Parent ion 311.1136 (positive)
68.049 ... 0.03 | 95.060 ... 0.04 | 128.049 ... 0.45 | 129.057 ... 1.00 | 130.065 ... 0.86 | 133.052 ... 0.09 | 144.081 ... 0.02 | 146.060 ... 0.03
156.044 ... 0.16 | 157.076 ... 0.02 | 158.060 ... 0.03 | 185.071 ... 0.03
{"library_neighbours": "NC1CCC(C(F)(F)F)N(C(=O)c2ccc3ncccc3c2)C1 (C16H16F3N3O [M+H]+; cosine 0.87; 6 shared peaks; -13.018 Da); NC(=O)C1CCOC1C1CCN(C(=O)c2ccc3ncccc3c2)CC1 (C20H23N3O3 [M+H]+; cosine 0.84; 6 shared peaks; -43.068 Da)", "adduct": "[M+H]+", "neutral_mass": "310.1066", "formula": "C16H14N4O3", "fragments": "156.044 C10H6NO+, 130.065 C9H8N+, 129.057 C9H7N+, 128.049 C9H6N+, 95.060 C5H7N2+", "smiles": "O=C1NC(=O)N2CCN(C(=O)c3ccnc4ccccc34)CC12", "instrument": "Orbitrap ID-X", "collision_energy": "60% (normalized)"}
